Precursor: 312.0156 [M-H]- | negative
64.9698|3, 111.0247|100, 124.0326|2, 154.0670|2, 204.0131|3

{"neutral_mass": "313.0232", "formula": "C10H10F3NO5S", "fragments": "204.0131 C7H7FNO3S-; 111.0247 C6H4FO-", "groups": "carboxylic acid; sulfonamide; benzene ring; aryl fluoride", "smiles": "CN(CC(=O)O)S(=O)(=O)c1cc(F)ccc1OC(F)F", "instrument": "Orbitrap ID-X", "collision_energy": "60% (normalized)"}
